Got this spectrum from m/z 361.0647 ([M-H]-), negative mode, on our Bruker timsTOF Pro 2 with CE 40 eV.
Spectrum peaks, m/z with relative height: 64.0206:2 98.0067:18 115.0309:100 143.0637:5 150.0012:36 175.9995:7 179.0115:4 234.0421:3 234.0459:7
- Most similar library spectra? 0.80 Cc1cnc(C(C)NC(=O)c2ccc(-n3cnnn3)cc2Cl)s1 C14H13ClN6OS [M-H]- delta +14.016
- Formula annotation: C15H15ClN6OS
- Annotated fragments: 179.0115 C7H4ClN4-, 150.0012 C7H4NOS-, 98.0067 C4H4NS-
- Translate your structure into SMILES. Cc1cnc(C(C)(C)NC(=O)c2ccc(-n3cnnn3)cc2Cl)s1
